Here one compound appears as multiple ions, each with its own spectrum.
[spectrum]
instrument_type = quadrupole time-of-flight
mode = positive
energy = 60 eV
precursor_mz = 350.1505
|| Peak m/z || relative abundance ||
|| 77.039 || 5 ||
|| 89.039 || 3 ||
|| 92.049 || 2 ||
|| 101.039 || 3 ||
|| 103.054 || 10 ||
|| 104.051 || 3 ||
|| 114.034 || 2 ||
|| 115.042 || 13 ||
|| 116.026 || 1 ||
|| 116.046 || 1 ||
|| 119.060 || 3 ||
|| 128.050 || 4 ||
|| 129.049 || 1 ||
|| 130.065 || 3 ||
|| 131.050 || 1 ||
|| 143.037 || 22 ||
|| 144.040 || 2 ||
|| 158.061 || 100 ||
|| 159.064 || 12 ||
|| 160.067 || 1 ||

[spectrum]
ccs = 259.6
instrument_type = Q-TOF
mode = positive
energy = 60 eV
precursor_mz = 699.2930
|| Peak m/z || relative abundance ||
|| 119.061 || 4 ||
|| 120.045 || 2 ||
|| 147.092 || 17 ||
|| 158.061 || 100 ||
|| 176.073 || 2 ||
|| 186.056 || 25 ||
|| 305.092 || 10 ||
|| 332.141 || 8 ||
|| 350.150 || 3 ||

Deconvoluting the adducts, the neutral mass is 349.1432 from 350.1505 as [M+H]+; 349.1429 from 699.2930 as [2M+H]+.
formula: C20H19N3O3
fragments: from the [M+H]+ precursor, 158.061 C10H8NO+; 143.037 C9H5NO+; 128.050 C9H6N+; 115.042 C8H5N+; 77.039 C6H5+
smiles: c1c(OC)ccc2nc(C(=O)Nc3cccc(C(=O)NCC)c3)ccc12
